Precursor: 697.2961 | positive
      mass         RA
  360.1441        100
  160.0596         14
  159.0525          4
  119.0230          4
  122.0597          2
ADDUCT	[2M+Na]+
NEUTRAL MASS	337.1539
FORMULA	C18H19N5O2
FRAGMENTS	360.1441 C18H19N5NaO2+
GROUPS	amide; methoxy; benzene ring; pyridine; pyrrolidine
SMILES	c1c(C(=O)N2CCC(OC)C2)nnn1Cc1ccc2ncccc2c1
INSTRUMENT	Bruker timsTOF Pro 2
COLLISION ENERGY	60 eV
CCS	268.3
